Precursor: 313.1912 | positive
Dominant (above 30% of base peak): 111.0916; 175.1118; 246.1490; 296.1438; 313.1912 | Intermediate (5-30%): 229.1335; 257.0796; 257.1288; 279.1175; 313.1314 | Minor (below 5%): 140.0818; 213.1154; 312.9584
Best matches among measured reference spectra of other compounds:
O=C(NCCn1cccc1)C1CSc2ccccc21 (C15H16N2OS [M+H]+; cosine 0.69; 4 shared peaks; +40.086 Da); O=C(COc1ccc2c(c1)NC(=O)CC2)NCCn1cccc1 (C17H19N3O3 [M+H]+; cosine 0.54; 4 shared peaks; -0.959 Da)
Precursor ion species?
[M+H]+
Anyone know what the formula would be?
C19H24N2O2
2D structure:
CC1(C)CCc2cc(CC(=O)NCCn3cccc3)ccc2O1
Instrument:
Orbitrap ID-X
Energy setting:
NCE 20%
